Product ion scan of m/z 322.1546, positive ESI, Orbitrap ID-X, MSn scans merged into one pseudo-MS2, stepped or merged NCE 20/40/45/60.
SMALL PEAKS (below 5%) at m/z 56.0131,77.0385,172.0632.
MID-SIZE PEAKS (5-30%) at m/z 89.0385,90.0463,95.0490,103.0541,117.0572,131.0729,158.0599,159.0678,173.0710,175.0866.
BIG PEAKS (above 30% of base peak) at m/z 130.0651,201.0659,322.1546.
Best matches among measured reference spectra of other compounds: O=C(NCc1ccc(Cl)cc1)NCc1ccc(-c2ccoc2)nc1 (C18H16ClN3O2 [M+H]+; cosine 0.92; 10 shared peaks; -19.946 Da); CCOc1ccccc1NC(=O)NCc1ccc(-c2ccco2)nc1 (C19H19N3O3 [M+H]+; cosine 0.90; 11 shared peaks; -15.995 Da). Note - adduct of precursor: [M+H]+. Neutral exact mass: 321.1477. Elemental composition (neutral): C19H19N3O2. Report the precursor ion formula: C19H20N3O2+. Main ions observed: 201.0659 C11H9N2O2+, 130.0651 C9H8N+, 117.0572 C8H7N+. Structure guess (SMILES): O=C(NCCc1ccccc1)NCc1ccc(-c2ccco2)nc1.
